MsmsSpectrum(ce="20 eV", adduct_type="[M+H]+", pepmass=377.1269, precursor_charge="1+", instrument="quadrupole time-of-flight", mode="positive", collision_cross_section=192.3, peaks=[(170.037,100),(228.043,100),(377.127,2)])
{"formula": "C19H21ClN2O4", "precursor_ion": "C19H22ClN2O4+", "smiles": "COc1cc(CNC2COc3ccccc3C2)cc(Cl)c1OCC(N)=O"}
